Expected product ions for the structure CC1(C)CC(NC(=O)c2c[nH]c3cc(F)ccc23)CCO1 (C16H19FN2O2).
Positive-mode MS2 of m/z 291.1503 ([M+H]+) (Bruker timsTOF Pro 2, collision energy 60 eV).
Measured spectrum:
83.0291 -> 2,
95.0882 -> 2,
107.0297 -> 55,
109.0451 -> 20 <C7H6F+>,
134.0403 -> 100 <C8H5FN+>,
136.0567 -> 17 <C8H7FN+>,
162.0360 -> 67 <C9H5FNO+>
